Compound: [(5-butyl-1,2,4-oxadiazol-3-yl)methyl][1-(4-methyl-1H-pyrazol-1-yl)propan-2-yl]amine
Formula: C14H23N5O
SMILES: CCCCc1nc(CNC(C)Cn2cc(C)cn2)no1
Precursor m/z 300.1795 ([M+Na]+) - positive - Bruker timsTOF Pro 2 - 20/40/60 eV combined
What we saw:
m=70.0658 i=39 C4H8N+ / m=95.0610 i=116 C5H7N2+ / m=131.0853 i=60 / m=150.1055 i=64 / m=152.1150 i=103 / m=152.1175 i=99 C8H14N3+ / m=153.1261 i=67 / m=174.1003 i=452 C8H13N3Na+ / m=174.1052 i=245 / m=175.0984 i=38 / m=199.0966 i=154 / m=300.1818 i=1000 C14H23N5NaO+
Ion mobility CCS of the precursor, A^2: 177.2
